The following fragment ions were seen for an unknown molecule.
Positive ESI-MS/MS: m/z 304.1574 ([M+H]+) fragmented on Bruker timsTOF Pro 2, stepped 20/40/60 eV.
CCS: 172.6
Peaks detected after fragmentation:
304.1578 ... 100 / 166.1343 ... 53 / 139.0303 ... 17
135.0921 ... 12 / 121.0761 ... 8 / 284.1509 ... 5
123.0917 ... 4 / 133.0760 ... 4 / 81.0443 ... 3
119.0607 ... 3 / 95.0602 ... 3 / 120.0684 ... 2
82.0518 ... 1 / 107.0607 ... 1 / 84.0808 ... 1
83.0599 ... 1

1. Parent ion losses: FH (hydrogen fluoride) to 284.1509
2. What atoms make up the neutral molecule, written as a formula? C15H18FN5O
3. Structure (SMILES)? CN(CC1CCc2nccn2C1)C(=O)Nc1ccncc1F
4. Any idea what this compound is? 1-(3-fluoropyridin-4-yl)-3-({5H,6H,7H,8H-imidazo[1,2-a]pyridin-6-yl}methyl)-3-methylurea
